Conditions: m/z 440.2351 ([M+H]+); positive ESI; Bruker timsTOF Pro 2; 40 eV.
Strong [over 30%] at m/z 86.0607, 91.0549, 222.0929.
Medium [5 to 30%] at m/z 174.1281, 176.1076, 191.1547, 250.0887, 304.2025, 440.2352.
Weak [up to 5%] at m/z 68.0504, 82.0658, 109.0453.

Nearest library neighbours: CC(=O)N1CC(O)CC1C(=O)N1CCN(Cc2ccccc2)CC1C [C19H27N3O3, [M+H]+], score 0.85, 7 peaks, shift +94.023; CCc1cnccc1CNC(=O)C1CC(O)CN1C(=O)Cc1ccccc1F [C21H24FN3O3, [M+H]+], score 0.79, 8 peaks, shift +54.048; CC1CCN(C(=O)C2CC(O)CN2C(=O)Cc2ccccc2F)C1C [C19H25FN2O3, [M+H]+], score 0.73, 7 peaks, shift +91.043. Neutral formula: C25H30FN3O3. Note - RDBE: 12. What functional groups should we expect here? amide, alcohol, tertiary amine, benzene ring, pyrrolidine, aryl fluoride. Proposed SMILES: CC1CC(NC(=O)C2CC(O)CN2C(=O)Cc2ccccc2F)CN1Cc1ccccc1.
